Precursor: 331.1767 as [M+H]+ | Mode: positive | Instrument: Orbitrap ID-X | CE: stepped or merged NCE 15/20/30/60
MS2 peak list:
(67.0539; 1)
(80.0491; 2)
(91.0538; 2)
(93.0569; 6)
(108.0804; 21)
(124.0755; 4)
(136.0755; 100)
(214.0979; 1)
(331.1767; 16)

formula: C17H22N4O3
smiles: Cc1cc(C)c(CNC(=O)c2n[nH]c3c2CC(C)OC3C)c(=O)[nH]1
